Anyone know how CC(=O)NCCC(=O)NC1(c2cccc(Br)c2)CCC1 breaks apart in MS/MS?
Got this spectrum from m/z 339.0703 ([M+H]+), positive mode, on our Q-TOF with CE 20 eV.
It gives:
m/z | RA
--- | ---
114.0555 | 1.000
129.0702 | 0.084
130.0783 | 0.266
131.0822 | 0.345
180.9654 | 0.034
208.9966 | 0.870
339.0693 | 0.024
CCS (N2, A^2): 174.9
